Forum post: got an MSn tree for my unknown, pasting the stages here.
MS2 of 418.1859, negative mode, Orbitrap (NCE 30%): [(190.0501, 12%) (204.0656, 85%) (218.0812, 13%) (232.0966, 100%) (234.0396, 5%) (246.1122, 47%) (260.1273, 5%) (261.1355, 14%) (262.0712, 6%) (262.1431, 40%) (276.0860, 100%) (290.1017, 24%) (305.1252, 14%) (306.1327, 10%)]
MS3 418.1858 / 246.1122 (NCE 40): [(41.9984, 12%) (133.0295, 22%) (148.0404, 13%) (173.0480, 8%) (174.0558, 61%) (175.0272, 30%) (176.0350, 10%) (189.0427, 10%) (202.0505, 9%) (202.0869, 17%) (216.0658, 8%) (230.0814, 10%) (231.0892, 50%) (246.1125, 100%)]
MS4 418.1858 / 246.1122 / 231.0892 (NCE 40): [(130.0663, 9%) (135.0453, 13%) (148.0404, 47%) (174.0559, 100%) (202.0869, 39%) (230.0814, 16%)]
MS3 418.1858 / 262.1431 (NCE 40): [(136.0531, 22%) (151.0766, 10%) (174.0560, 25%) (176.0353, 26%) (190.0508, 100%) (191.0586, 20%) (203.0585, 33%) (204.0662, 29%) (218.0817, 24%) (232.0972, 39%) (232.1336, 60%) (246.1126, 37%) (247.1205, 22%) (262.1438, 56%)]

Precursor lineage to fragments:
C22H28NO7-, minus C8H12O4 gives C14H16NO3-, minus CH3 gives C13H13NO3-
C22H28NO7-, minus C7H8O4 gives C15H20NO3-
- By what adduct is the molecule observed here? [M-H]-
- What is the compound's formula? C22H29NO7
- Superclass/class: Organic acids and derivatives > Carboxylic acids and derivatives > Amino acids, peptides, and analogues
- Any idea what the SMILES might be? CCC(C)C(C(=O)O)N1Cc2c(OCC=C(C)C)c(C)c(OC)c(C(=O)O)c2C1=O
